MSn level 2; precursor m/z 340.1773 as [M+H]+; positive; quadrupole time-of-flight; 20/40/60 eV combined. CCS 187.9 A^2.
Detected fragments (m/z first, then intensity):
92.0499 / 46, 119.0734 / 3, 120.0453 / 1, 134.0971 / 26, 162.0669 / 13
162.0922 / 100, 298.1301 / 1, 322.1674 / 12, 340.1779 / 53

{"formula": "C18H21N5O2", "smiles": "CC(C)Nc1cccc(C(=O)NCCc2nnc(-c3ccco3)[nH]2)c1"}
